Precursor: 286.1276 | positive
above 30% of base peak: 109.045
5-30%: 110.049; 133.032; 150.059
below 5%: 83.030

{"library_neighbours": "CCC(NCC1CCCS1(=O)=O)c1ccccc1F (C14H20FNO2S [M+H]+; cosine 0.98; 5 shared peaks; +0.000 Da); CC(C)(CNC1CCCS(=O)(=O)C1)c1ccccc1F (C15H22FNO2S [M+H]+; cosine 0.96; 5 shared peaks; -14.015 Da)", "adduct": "[M+H]+", "candidate_formulas": "C8H20ClN5O4 (-0.2 ppm), C14H20FNO2S (+1.6 ppm), C11H21F2NO3S (-2.4 ppm), C9H15F4N5O (-3.3 ppm), C14H15N5O2 (-7.9 ppm); 20 CHNOPSFCl formulas within 10 ppm", "formula": "C14H20FNO2S", "diagnostic_ions": "109.045 = fluorobenzyl", "smiles": "C(c1ccccc1F)C(C)NCC1CCCS1(=O)=O", "instrument": "Bruker timsTOF Pro 2", "collision_energy": "40 eV", "ccs": "161.9"}
